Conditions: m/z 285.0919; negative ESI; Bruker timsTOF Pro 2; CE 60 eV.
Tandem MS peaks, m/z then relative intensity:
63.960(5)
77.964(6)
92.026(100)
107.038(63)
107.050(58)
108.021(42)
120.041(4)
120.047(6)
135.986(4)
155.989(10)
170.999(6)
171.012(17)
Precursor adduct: [M-H]-
Predicted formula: C12H18N2O4S
What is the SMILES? COc1ccc(S(=O)(=O)NC(C(N)=O)C(C)C)cc1
